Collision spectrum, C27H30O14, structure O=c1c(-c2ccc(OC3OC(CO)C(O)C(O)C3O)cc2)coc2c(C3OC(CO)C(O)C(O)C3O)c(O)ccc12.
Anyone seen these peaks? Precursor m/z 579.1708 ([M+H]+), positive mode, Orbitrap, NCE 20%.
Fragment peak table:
x: [579.1706, 561.1601, 459.1280, 417.1180, 399.1072, 381.0964, 351.0862, 297.0759]
I: [100, 6, 6, 48, 17, 3, 2, 7]
